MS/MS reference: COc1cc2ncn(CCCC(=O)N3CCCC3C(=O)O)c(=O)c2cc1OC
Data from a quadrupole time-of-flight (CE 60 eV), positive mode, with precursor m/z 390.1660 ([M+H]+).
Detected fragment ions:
mass/charge: 70.0649,114.0554,116.0706,184.0974,189.0667,207.0765,219.0766
Height: 76,77,13,100,22,8,10
label: C4H8N+,C5H8NO2+,C5H10NO2+,C9H14NO3+,C10H9N2O2+,C10H11N2O3+,C11H11N2O3+
Ion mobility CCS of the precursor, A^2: 189.1
